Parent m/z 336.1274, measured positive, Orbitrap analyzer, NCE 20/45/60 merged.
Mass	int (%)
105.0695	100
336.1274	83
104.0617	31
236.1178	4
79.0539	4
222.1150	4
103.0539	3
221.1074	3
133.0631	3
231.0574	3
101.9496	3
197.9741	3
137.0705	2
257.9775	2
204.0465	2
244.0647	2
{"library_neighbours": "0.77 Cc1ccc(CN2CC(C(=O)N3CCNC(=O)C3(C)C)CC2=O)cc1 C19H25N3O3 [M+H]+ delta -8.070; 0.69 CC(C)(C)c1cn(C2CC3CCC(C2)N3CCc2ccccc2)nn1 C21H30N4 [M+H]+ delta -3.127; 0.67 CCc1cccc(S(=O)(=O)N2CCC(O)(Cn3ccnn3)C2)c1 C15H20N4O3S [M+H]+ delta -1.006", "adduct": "[M+H]+", "formula": "C18H17N5S", "precursor_ion": "C18H18N5S+", "smiles": "Cc1ccccc1CNc1ccc(-c2nn3c(C)nnc3s2)cc1"}
